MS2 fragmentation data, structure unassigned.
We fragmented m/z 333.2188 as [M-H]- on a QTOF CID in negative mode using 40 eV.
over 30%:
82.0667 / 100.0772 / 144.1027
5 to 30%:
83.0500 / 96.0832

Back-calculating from [M-H]-, 333.2188 + 1.0073 yields a neutral mass of 334.2261 Da.
Mass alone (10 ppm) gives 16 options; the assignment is C19H30N2O3, error +1.3 ppm, RDBE 6.
Going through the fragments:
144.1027 C7H14NO2-, loss of C12H15NO
100.0772 C5H10NO-, loss of C14H19NO2
96.0832 C6H10N-, loss of C13H19NO3
83.0500 C5H7O-, loss of C14H22N2O2
82.0667 C5H8N-, loss of C14H21NO3
Substructures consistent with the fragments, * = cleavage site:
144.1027 *N1CCOCC1CC(C)O
83.0500 *CC(*)CC(C)O
82.0667 *CC(C)(C)CN*
Correct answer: CC(O)CC1COCCN1C(=O)NCC(C)(C)Cc1ccccc1 with formula C19H30N2O3
Heads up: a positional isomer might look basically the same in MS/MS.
